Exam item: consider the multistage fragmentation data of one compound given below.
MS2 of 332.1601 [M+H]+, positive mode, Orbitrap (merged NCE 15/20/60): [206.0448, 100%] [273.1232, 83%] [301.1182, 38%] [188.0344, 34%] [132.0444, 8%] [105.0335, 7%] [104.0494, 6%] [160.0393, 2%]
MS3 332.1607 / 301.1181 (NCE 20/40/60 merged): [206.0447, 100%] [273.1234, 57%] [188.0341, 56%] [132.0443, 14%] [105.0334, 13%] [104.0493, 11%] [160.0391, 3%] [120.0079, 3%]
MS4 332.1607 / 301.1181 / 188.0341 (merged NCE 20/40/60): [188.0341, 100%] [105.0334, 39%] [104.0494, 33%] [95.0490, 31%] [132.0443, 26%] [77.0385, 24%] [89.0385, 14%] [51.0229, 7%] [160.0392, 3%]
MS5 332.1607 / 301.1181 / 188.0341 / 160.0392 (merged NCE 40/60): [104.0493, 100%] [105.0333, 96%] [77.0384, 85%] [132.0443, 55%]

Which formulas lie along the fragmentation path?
C17H22N3O4+, minus CH5N gives C16H17N2O4+, minus C6H11NO gives C10H6NO3+, minus CO gives C9H6NO2+
1. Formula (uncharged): C17H21N3O4
2. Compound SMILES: CNC(=O)C(CC(C)C)NC(=O)c1ccc(-c2ccco2)[nH]c1=O
